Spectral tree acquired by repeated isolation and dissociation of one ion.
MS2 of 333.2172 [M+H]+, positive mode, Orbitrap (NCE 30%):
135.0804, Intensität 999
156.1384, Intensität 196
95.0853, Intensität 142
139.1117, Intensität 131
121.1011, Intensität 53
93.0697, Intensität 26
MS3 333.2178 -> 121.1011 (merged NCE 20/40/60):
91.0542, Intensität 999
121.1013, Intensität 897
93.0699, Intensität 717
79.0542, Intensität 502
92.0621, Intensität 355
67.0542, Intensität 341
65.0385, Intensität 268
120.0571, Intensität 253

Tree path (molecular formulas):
C19H29N2O3+ -(C10H16N2O3)-> C9H13+
formula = C19H28N2O3
smiles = COc1cc(CNC(=O)NC2CCCC23CCOCC3)ccc1C
